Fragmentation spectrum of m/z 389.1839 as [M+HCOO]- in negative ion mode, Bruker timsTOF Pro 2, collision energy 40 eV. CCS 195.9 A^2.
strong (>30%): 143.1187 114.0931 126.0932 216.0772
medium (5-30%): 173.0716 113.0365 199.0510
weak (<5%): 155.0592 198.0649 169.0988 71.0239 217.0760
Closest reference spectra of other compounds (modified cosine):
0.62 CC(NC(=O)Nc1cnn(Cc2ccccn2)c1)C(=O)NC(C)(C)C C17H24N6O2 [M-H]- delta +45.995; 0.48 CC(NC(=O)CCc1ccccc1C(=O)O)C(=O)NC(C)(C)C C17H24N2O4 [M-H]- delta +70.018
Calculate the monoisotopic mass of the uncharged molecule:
344.1848
Candidate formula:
C18H24N4O3
What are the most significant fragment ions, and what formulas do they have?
216.0772 C11H10N3O2-; 173.0716 C10H9N2O-; 143.1187 C7H15N2O-; 126.0932 C7H12NO-; 114.0931 C6H12NO-
Elucidated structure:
O=C(NCCC(=O)NC(C)CC)NCc1cc(-c2ccccc2)no1
